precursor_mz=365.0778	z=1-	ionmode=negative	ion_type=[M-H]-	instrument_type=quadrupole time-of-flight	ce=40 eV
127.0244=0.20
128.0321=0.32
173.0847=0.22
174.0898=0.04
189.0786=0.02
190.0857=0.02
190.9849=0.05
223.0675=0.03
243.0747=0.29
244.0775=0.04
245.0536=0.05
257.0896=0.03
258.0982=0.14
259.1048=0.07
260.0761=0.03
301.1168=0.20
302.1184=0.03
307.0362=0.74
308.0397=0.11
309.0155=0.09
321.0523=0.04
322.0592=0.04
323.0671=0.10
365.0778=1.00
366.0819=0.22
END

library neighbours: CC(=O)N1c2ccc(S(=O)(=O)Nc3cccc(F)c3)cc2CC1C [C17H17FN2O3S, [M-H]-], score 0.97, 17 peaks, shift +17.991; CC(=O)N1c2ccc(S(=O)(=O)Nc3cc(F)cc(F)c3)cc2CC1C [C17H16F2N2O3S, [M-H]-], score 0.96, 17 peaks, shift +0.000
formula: C17H16F2N2O3S
fragments: 323.0671 C15H13F2N2O2S-, 322.0592 C15H12F2N2O2S-, 321.0523 C15H11F2N2O2S-, 309.0155 C13H7F2N2O3S-, 307.0362 C14H9F2N2O2S-, 173.0847 C11H11NO-, 128.0321 C6H4F2N-
neutral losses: C2H2O (ketene) to 323.0671
rdbe: 10
smiles: CC(=O)N1c2ccc(S(=O)(=O)Nc3ccc(F)c(F)c3)cc2CC1C
